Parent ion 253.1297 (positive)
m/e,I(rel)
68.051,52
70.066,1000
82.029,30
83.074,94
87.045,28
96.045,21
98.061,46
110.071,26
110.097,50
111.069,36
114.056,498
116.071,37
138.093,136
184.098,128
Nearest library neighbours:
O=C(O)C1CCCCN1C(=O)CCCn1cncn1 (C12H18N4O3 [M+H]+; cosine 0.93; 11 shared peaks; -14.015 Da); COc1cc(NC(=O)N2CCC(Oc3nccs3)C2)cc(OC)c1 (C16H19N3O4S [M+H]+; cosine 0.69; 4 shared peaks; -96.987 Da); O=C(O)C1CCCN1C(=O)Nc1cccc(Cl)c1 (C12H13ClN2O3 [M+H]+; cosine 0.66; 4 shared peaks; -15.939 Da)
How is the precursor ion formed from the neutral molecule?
[M+H]+
Candidate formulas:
C11H16N4O3 (+0.7 ppm), C8H17FN4O4 (-3.8 ppm), C9H13FN8 (-9.1 ppm); 10 CHNOPSFCl formulas within 10 ppm
Formula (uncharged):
C11H16N4O3
IHD?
6
Substructure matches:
carboxylic acid; amide; pyrrolidine
Putative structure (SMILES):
C(=O)(CCCn1cncn1)N1CCCC1C(=O)O
Instrument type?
Bruker timsTOF Pro 2
CE:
60 eV
Collision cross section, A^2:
151.1
